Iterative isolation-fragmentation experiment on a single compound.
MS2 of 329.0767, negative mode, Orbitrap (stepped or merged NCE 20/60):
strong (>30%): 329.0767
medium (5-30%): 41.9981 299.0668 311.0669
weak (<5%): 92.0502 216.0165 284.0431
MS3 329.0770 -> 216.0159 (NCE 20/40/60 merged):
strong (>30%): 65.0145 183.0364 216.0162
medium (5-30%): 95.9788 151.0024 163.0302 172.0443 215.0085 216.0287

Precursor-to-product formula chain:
C17H14FN2O2S- -(C6H9O2)-> C11H5FN2S-
Q: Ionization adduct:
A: [M-H]-
Q: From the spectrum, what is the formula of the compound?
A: C17H15FN2O2S
Q: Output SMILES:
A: O=c1[nH]c(C2CCOCC2)nc2cc(-c3ccc(F)cc3)sc12
